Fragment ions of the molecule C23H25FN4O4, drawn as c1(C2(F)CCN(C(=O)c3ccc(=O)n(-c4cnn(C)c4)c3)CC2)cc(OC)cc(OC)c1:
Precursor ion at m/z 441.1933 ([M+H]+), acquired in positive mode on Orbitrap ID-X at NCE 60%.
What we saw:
No.,peak_mz,intensity %
1,108.055,10
2,133.039,8
3,146.059,7
4,146.071,10
5,147.055,13
6,150.066,10
7,161.034,9
8,174.066,61
9,175.050,13
10,175.075,8
11,176.082,9
12,191.106,8
13,202.061,100
14,204.077,18
15,218.117,6
16,231.087,47
